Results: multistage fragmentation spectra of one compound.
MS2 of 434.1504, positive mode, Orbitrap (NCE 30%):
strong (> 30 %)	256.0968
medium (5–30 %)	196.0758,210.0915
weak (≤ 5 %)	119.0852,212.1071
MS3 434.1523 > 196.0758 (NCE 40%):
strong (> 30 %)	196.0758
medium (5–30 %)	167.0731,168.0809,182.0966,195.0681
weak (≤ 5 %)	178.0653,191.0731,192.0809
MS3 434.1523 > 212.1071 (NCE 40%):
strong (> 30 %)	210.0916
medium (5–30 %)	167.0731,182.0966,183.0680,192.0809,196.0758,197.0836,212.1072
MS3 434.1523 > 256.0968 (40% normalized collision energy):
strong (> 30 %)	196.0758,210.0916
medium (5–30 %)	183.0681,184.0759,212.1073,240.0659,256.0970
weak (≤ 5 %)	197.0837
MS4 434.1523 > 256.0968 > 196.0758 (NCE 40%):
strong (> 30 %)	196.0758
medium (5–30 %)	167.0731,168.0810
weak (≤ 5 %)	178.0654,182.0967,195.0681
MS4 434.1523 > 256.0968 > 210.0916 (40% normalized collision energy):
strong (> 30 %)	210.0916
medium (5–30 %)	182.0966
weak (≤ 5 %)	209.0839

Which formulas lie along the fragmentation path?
C26H25ClNO3+ -(C13H15ClO2)-> C13H10NO+
C26H25ClNO3+ -(C12H11ClO2)-> C14H14NO+
C26H25ClNO3+ -(C11H11Cl)-> C15H14NO3+ -(C2H4O2)-> C13H10NO+
C26H25ClNO3+ -(C11H11Cl)-> C15H14NO3+ -(CH2O2)-> C14H12NO+
1. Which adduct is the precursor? [M+H]+
2. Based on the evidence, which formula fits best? C26H24ClNO3
3. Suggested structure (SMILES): CC(Oc1ccc2ncc(C=CC(=O)O)c(C3CC3)c2c1)c1c(Cl)cccc1C1CC1
